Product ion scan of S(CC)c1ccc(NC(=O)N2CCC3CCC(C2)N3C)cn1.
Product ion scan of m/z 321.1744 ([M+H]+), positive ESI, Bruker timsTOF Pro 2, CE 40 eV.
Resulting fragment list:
81.070 Th / 9; 98.097 Th / 14; 99.055 Th / 18; 111.055 Th / 30; 113.071 Th / 17; 113.108 Th / 13; 125.071 Th / 19; 139.123 Th / 10; 141.139 Th / 54; 153.012 Th / 37;
167.118 Th / 100; 181.043 Th / 64
Ion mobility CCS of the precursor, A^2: 182.8
